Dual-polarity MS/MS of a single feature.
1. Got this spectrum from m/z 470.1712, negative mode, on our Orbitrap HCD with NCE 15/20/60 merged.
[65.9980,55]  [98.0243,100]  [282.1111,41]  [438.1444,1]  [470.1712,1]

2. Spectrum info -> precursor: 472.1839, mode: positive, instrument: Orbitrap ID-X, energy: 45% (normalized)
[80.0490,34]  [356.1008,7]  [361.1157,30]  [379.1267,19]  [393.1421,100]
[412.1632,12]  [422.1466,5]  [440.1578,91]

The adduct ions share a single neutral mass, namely 471.1785 from 470.1712 as [M-H]-; 471.1766 from 472.1839 as [M+H]+.
1. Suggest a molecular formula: C25H24F3N3O3
2. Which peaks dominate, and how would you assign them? from the [M+H]+ precursor, 440.1578 C24H21F3N3O2+, 393.1421 C20H20F3N2O3+, 379.1267 C19H18F3N2O3+, 361.1157 C19H16F3N2O2+, 80.0490 C5H6N+
3. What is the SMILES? COC(=O)C1=C(N)N(c2cccc(C(F)(F)F)c2)C2=C(C(=O)CC(C)(C)C2)C1c1cccnc1
